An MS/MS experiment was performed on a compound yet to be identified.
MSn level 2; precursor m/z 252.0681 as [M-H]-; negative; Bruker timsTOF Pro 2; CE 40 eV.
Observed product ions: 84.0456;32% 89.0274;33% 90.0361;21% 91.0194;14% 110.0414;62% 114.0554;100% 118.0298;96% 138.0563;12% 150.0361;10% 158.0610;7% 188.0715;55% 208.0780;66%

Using [M-H]-, the arithmetic 252.0681 + 1.0073 gives 253.0754 Da for M.
Of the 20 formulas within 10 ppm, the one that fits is C12H12FNO4 (+1.3 ppm, RDBE 7).
Observed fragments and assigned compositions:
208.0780 C11H11FNO2-, loss of carbon dioxide (CO2)
188.0715 C11H10NO2-, loss of CHFO2
118.0298 C7H4NO-, loss of C5H7FO3
114.0554 C5H8NO2-, loss of C7H3FO2
110.0414 C6H5FN-, loss of C6H6O4
89.0274 C6H3N-, loss of C6H8FO4
84.0456 C4H6NO-, loss of C8H5FO3
Top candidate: 4-fluoro-3-[(2S)-oxolane-2-amido]benzoic acid, C12H12FNO4, SMILES O=C(O)c1ccc(F)c(NC(=O)C2CCCO2)c1
